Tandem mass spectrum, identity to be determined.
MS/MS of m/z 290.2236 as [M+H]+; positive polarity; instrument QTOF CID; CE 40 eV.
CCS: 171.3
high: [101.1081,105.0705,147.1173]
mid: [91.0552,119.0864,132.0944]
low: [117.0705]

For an [M+H]+ ion, the uncharged species has mass 290.2236 - 1.0073 = 289.2163 Da.
The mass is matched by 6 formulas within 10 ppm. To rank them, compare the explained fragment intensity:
C17H27N3O +3.2 ppm, 100%
C10H24FN9 +8.5 ppm, 70%
C14H28FN3O2 -0.8 ppm, 25%
C14H31N3OS -8.5 ppm, 22%
C15H32NO2P -2.6 ppm, 3%
Given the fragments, C17H27N3O is the most plausible formula (+3.2 ppm; RDBE 6).
The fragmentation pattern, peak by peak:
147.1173 C11H15+, loss of C6H13N3O
132.0944 C10H12+, loss of C7H16N3O
119.0864 C9H11+, loss of C8H17N3O
117.0705 C9H9+, loss of C8H19N3O
105.0705 C8H9+, loss of C9H19N3O
101.1081 C5H13N2+, loss of C12H15NO
91.0552 C7H7+, loss of C10H21N3O; benzyl/tropylium
Fragment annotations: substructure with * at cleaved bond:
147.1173 *C(C)c1ccc(C(C)C)cc1
119.0864 *c1ccc(C(C)C)cc1
117.0705 *c1ccc(C(C)C)cc1
101.1081 *N1CCCN(*)CC1
Output: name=4-{1-[4-(propan-2-yl)phenyl]ethyl}-1,4-diazepane-1-carboxamide; formula=C17H27N3O; smiles=CC(C)c1ccc(C(C)N2CCCN(C(N)=O)CC2)cc1
